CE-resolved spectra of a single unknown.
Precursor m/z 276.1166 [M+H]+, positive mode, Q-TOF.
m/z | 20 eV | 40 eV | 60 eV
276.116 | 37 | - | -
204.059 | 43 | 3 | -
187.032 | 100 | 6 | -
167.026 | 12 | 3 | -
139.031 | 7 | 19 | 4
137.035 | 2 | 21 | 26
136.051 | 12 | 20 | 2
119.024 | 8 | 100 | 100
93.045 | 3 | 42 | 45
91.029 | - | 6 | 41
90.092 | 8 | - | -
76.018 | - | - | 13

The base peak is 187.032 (C7H5F2N2O2+) when the collision energy is low and 119.024 (C6H3N2O+) when it is high.
Fragments: 204.059 C7H8F2N3O2+, 187.032 C7H5F2N2O2+, 139.031 C6H4FN2O+, 119.024 C6H3N2O+, 93.045 C5H5N2+, 91.029 C5H3N2+, 76.018 C5H2N+
Formula: C11H15F2N3O3
Smiles: CC(C)(CO)NC(=O)Nc1ccc(OC(F)F)nc1
